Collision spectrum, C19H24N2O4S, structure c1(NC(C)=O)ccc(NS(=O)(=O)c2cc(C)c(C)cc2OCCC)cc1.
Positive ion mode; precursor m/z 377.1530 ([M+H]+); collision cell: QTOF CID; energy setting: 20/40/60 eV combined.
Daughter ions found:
strong (>30%): 107.060 [C6H7N2+] 108.069 [C6H8N2+] 123.056 149.072 [C8H9N2O+] 150.079 [C8H10N2O+] 165.067
medium (5-30%): 80.050 95.061 121.072 122.069 169.032 [C8H9O2S+] 213.033 335.106 [C16H19N2O4S+]
weak (<5%): 94.065 [C6H8N+] 109.052 133.077 [C8H9N2+] 141.038 [C7H9OS+] 164.120 [C11H16O+] 227.074 [C11H15O3S+] 377.153 [C19H25N2O4S+]
CCS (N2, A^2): 192.8
